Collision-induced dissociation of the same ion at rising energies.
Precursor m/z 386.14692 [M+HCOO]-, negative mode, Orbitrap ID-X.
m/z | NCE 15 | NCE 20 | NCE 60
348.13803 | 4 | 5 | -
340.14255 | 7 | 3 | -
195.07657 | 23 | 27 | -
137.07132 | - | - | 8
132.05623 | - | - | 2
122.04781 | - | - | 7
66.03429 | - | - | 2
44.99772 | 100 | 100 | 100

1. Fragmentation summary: 195.07657 C9H11N2O3-
2. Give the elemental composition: C17H19N5O3
3. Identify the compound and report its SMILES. c1(=O)cc(C)n(CC(=O)NCCc2nnc3ccccn23)cc1OC
